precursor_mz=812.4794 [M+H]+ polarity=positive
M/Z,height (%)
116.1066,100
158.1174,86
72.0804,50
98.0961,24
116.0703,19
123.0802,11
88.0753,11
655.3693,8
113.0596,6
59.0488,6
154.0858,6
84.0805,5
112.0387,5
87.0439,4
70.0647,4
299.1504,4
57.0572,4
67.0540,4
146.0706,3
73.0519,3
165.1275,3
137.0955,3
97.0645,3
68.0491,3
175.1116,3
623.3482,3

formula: C43H65N5O10
precursor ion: C43H66N5O10+
class: Organic oxygen compounds > Organooxygen compounds > Carbohydrates and carbohydrate conjugates
name: Telithromycin
smiles: CCC1OC(=O)C(C)C(=O)C(C)C(OC2OC(C)CC(N(C)C)C2O)C(C)(OC)CC(C)C(=O)C(C)C2N(CCCCn3cnc(-c4cccnc4)c3)C(=O)OC12C
instrument: Orbitrap ID-X
collision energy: NCE 20/30/60 merged
